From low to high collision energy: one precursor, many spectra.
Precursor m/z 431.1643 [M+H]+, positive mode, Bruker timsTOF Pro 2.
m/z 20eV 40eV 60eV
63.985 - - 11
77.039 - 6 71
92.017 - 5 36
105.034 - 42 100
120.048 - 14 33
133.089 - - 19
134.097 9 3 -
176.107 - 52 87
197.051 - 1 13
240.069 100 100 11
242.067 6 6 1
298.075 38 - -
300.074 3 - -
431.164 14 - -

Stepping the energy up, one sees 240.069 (C11H14NO3S+) lose its lead to 105.034 (C7H5O+).
FRAGMENTS: 298.075 C13H16NO5S+; 240.069 C11H14NO3S+; 197.051 C9H11NO2S+; 176.107 C11H14NO+; 133.089 C9H11N+; 120.048 C4H10NOS+; 105.034 C7H5O+; 92.017 C2H6NOS+
FORMULA: C22H26N2O5S
SMILES: CCN(CC)S(=O)(=O)c1ccc(C(=O)OCC(=O)N2c3ccccc3CC2C)cc1
